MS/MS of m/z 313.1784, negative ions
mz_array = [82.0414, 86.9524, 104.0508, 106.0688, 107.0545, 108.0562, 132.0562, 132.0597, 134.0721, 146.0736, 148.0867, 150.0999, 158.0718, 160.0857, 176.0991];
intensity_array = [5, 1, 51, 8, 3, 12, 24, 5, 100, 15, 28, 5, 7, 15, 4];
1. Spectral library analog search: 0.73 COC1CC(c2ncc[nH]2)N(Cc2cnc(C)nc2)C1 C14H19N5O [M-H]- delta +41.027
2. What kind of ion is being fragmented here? [M-H]-
3. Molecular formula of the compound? C16H22N6O
4. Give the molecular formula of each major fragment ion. 146.0736 C8H8N3-; 134.0721 C7H8N3-; 108.0562 C5H6N3-; 104.0508 C7H6N-; 82.0414 C3H4N3-
5. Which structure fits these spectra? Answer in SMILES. Cc1nnc(C2CC(O)C(CNc3cc4c(nn3)CCC4)C2)[nH]1
6. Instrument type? Bruker timsTOF Pro 2
7. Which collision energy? 60 eV
8. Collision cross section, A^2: 191.0
